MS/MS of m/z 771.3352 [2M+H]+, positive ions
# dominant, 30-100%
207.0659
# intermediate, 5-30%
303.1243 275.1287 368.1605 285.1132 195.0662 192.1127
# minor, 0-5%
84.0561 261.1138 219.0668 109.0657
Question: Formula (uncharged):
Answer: C20H23N3O5
Question: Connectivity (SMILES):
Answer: COc1c(C)c2c(c(O)c1CC=C(C)CCC(=O)Nc1cn[nH]c1)C(=O)OC2
Question: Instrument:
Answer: Bruker timsTOF Pro 2
Question: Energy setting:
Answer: 60 eV
Question: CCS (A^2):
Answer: 274.1
